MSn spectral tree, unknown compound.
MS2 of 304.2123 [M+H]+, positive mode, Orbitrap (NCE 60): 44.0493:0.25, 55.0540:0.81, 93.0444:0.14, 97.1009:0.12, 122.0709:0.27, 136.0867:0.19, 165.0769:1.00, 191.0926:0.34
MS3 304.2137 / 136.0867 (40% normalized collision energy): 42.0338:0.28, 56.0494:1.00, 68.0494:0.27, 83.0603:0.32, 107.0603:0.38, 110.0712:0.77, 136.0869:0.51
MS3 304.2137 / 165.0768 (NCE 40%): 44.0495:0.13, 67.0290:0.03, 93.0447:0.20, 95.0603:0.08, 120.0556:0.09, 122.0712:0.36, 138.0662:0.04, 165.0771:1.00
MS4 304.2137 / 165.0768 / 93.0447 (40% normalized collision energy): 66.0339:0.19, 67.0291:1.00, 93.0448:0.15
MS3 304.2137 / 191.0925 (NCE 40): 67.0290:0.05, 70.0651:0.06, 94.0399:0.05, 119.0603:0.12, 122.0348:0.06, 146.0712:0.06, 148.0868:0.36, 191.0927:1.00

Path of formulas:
C16H26N5O+, minus C9H16N2O gives C7H10N3+
C16H26N5O+, minus C9H17N gives C7H9N4O+
C16H26N5O+, minus C7H15N gives C9H11N4O+
- What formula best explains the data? C16H25N5O
- Inferred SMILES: NC(=O)c1cc(N2CCN(CC3CCCCC3)CC2)ncn1
